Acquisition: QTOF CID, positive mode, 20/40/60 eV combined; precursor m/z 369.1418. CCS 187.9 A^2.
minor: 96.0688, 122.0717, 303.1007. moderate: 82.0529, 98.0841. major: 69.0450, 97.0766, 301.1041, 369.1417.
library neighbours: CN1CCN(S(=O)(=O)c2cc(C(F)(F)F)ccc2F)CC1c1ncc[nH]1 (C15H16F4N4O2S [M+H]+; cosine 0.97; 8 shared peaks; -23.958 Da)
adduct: [M+H]+
formula: C16H24N4O2S2
name: 4-[(5-tert-butylthiophen-2-yl)sulfonyl]-2-(1H-imidazol-2-yl)-1-methylpiperazine
smiles: CN1CCN(S(=O)(=O)c2ccc(C(C)(C)C)s2)CC1c1ncc[nH]1
